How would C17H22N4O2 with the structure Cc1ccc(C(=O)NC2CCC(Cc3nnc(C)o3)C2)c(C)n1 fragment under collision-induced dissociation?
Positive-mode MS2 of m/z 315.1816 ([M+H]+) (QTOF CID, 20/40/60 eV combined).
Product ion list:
Mz:315.182 | rel:100 / Mz:165.103 | rel:3 / Mz:134.061 | rel:97 / Mz:106.066 | rel:68 / Mz:79.055 | rel:12 / Mz:77.040 | rel:13
CCS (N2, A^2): 176.3
